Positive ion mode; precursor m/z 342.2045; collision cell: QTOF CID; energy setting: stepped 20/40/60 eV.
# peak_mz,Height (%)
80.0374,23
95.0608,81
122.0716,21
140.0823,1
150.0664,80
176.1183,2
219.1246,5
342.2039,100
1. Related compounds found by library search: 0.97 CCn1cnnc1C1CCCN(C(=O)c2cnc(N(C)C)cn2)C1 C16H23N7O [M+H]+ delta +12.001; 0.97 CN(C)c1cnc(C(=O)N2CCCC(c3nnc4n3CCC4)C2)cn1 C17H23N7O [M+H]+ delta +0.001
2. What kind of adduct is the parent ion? [M+H]+
3. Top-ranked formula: C17H23N7O
4. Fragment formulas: 150.0664 C7H8N3O+, 122.0716 C6H8N3+, 80.0374 C4H4N2+
5. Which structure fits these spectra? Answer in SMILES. C1(c2nncn2C2CC2)CCCN(C(=O)c2cnc(N(C)C)cn2)C1
